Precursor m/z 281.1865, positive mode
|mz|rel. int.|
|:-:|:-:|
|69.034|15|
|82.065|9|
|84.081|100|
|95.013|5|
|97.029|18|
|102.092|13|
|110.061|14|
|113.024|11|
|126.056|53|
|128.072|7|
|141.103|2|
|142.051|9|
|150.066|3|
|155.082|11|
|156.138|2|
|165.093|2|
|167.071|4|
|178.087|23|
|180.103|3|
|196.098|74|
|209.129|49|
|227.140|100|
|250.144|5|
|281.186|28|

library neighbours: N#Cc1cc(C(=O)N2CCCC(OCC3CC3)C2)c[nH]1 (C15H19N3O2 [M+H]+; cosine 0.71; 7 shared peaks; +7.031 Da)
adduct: [M+H]+
formula: C15H24N2O3
precursor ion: C15H25N2O3+
groups: amide, piperidine
smiles: CNC(=O)C1(C(=O)N2CCCC(OCC3CC3)C2)CC1
instrument: Bruker timsTOF Pro 2
collision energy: 20/40/60 eV combined
ccs: 164.0
